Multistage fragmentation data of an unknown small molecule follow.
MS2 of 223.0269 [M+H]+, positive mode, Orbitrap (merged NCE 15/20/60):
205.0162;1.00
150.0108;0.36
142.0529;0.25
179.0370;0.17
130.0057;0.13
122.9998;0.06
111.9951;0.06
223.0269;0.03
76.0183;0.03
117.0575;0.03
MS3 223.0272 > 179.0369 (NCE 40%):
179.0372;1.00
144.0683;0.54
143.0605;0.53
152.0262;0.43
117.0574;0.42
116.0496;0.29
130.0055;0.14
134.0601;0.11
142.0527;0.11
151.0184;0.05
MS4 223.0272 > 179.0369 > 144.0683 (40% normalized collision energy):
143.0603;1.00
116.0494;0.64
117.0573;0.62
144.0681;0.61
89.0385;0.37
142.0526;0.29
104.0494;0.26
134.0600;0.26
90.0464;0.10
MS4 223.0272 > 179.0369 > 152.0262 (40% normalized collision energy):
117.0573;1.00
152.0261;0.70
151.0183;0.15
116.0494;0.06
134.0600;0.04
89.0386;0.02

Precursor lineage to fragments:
C10H8ClN2O2+ -(CO2)-> C9H8ClN2+ -(Cl)-> C9H8N2+
C10H8ClN2O2+ -(CO2)-> C9H8ClN2+ -(CHN)-> C8H7ClN+
Question: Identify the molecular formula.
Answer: C10H7ClN2O2
Question: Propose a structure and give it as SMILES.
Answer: c1ccc(Cl)c(-n2cccc2C(=O)O)n1
